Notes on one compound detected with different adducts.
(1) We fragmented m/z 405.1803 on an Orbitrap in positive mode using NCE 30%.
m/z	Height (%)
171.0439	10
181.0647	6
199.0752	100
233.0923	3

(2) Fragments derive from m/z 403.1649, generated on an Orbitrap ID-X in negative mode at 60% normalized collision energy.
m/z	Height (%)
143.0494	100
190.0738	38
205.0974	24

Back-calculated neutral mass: 404.1730 from 405.1803 as [M+H]+, 404.1722 from 403.1649 as [M-H]-.
{"formula": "C24H24N2O4", "fragments": "from the [M+H]+ precursor, 199.0752 C13H11O2+; 181.0647 C13H9O+; 171.0439 C11H7O2+", "smiles": "CCOc1ccc2ccccc2c1C(=O)Nc1ccc(N2CCCC2=O)c(OC)c1"}
